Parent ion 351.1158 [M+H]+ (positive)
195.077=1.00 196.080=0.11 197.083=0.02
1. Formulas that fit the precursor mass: C17H16F2N2O4 (+2.0 ppm), C14H23ClF4OS (-2.6 ppm), C11H19ClN6O5 (-5.8 ppm); 104 CHNOPSFCl formulas within 10 ppm
2. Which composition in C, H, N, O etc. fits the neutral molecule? C17H16F2N2O4
3. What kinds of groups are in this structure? amide; benzene ring; morpholine; aryl fluoride
4. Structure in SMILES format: O=C(c1noc2c1COCC2)N1CCOCC1c1cc(F)cc(F)c1
5. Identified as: 3-(3,5-difluorophenyl)-4-{4H,6H,7H-pyrano[3,4-d][1,2]oxazole-3-carbonyl}morpholine
6. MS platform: Bruker timsTOF Pro 2
7. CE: 20 eV
8. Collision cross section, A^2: 176.9
